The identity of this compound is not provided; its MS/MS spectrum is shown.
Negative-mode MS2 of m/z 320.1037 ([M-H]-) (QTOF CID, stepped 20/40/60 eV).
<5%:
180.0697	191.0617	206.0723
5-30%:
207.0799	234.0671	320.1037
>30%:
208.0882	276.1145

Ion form [M-H]-; neutral M computed as 320.1037 + 1.0073 = 321.1110.
A 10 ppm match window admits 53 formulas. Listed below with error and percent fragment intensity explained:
C10H19N5O5S +0.9 ppm, 100%
C18H15N3O3 -1.1 ppm, 100%
C12H16N7O2P +2.1 ppm, 100%
Rather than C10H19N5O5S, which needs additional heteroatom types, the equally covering C18H15N3O3 is selected (-1.1 ppm, RDBE 13).
Formulas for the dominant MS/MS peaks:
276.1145 C17H14N3O-, loss of carbon dioxide (CO2)
234.0671 C14H8N3O-, loss of C4H6O2
208.0882 C13H10N3-, loss of C5H4O3
Here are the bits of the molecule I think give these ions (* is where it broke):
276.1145 *C1(C(=O)Nc2cccc(-c3nc4ccccc4[nH]3)c2)CC1
234.0671 *C(=O)Nc1cccc(-c2nc3ccccc3[nH]2)c1
208.0882 *Nc1cccc(-c2nc3ccccc3[nH]2)c1
Pretty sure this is O=C(O)C1(C(=O)Nc2cccc(-c3nc4ccccc4[nH]3)c2)CC1 - formula checks out as C18H15N3O3.
